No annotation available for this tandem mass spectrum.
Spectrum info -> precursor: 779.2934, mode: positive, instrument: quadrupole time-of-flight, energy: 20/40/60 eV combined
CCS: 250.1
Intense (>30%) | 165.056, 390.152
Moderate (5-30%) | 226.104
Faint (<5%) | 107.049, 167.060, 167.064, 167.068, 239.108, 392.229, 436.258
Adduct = [2M+H]+
Formula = C21H21F2NO4
Groups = carboxylic acid; amide; benzene ring; aryl fluoride
Smiles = c1cc(CN(C)C(=O)C2(c3c(F)cccc3F)CCC2)ccc1OCC(=O)O
Name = 2-[4-({1-[1-(2,6-difluorophenyl)cyclobutyl]-N-methylformamido}methyl)phenoxy]acetic acid
